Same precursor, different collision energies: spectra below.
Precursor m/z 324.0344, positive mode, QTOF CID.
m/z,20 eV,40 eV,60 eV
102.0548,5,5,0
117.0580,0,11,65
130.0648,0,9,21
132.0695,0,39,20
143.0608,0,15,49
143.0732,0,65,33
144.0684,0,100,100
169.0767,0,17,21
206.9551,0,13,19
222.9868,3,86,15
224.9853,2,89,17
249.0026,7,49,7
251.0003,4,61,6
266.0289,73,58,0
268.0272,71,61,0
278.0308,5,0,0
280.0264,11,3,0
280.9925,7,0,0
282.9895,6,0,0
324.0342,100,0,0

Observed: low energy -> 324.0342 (C13H15BrN3O2+) base peak; high energy -> 144.0684 (C9H8N2+) base peak.
adduct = [M+H]+
fragments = 266.0289 C11H13BrN3+, 249.0026 C11H10BrN2+, 222.9868 C9H8BrN2+, 206.9551 C8H4BrN2+, 169.0767 C11H9N2+, 144.0684 C9H8N2+, 143.0732 C10H9N+, 143.0608 C9H7N2+
formula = C13H14BrN3O2
smiles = N#Cc1cc(Br)ccc1N1CCN(C(=O)CO)CC1
name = 5-bromo-2-[4-(2-hydroxyacetyl)piperazin-1-yl]benzonitrile
